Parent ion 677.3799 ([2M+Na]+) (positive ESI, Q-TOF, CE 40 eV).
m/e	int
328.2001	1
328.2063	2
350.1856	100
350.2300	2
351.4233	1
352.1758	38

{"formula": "C19H25N3O2"}
